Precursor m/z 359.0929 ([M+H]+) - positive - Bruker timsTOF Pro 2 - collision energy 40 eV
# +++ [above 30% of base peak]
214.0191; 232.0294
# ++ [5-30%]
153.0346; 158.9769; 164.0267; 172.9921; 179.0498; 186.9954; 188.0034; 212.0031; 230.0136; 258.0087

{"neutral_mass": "358.0851", "formula": "C16H20Cl2N2O3", "smiles": "O=C(NC1CCOCC1)N1CCOC(c2ccc(Cl)c(Cl)c2)C1"}
